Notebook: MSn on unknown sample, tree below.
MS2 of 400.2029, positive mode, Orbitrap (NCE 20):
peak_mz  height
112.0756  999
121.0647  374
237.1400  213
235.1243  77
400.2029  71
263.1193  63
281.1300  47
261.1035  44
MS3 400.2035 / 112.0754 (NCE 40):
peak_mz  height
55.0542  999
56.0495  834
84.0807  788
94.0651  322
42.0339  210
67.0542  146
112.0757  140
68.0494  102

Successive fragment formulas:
C22H27FN3O3+, minus C16H17FN2O2 gives C6H10NO+
1. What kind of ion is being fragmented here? [M+H]+
2. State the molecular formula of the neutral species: C22H26FN3O3
3. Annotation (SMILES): COc1cccc(CNC(=O)N2CCC(C(=O)NCc3ccc(F)cc3)CC2)c1
